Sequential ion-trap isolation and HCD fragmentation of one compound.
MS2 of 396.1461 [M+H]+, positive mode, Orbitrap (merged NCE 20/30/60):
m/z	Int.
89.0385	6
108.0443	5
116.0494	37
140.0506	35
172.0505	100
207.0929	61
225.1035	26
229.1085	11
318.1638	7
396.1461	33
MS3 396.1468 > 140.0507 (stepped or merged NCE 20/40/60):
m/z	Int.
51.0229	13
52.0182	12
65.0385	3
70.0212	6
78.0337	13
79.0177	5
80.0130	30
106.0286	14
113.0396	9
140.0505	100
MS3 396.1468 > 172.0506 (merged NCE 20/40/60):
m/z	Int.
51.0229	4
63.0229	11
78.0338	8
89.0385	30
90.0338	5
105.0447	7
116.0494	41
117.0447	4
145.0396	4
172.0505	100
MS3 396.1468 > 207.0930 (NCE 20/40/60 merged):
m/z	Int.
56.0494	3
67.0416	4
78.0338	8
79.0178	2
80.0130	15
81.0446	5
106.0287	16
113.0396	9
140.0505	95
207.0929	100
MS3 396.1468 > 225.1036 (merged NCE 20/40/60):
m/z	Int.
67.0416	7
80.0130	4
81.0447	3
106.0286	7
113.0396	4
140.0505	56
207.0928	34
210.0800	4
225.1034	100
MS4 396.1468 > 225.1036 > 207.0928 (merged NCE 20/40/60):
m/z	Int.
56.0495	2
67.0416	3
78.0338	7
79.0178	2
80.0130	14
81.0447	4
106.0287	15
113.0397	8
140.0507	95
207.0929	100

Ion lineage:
C20H19FN5O3+ -(C13H12N4O2)-> C7H7FNO+
C20H19FN5O3+ -(C11H13FN2O2)-> C9H6N3O+
C20H19FN5O3+ -(C9H7N3O2)-> C11H12FN2O+
C20H19FN5O3+ -(C9H5N3O)-> C11H14FN2O2+ -(H2O)-> C11H12FN2O+
Formula: C20H18FN5O3
Smiles: C1C(c2ccc(OC)c(F)c2)=NOC1CNC(=O)c1cn[nH]c1-c1ccncc1
